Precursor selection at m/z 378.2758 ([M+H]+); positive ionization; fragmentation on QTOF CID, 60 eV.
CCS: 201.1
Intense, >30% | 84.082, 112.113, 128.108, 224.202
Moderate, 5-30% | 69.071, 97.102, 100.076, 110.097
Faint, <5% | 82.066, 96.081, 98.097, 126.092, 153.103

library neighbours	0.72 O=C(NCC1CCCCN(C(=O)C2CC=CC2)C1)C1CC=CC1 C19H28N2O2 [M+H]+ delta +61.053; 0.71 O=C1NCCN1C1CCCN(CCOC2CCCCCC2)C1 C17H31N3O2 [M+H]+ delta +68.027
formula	C21H35N3O3
fragments	224.202 C14H26NO+; 128.108 C7H14NO+; 112.113 C7H14N+; 110.097 C7H12N+; 100.076 C5H10NO+; 97.102 C7H13+; 84.082 C5H10N+; 69.071 C5H9+
smiles	C1CCCC(OCCN2CCCCC2c2nnc(C3CCOCC3)o2)CC1
